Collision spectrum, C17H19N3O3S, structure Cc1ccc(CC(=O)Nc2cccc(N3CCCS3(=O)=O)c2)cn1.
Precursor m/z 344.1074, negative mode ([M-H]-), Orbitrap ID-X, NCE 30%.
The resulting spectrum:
+++ (above 30% of base peak) at m/z 106.0657 [C7H8N-].
++ (5-30%) at m/z 63.9619 [O2S-]	90.9853 [C2H3O2S-]	237.0338 [C10H9N2O3S-]	252.1135 [C15H14N3O-]	344.1069 [C17H18N3O3S-].
+ (below 5%) at m/z 108.0449	132.0449 [C8H6NO-]	150.0553	173.0712 [C10H9N2O-].
